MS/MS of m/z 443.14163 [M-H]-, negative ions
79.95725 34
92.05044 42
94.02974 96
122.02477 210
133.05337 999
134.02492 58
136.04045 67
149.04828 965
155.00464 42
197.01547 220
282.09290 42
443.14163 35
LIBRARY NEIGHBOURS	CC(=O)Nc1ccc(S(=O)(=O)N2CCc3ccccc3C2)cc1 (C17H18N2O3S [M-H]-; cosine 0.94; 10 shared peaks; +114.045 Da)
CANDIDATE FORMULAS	C16H25ClF4N6S (+0.7 ppm), C12H25ClN8O8 (+1.2 ppm), C20H25N6O2PS (-1.9 ppm), C18H28N4O5S2 (-2.7 ppm), C14H25FN4O11 (-3.3 ppm); 126 CHNOPSFCl formulas within 5 ppm
FORMULA	C18H28N4O5S2
FRAGMENTS	197.01547 C8H7NO3S-, 155.00464 C6H5NO2S-, 133.05337 C8H7NO-
RDBE	7
GROUPS	amide, sulfonamide, benzene ring, piperazine
SMILES	CC(=O)Nc1ccc(S(=O)(=O)N2CCN(S(=O)(=O)N3CCCCCC3)CC2)cc1
INSTRUMENT	Orbitrap ID-X
COLLISION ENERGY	NCE 60
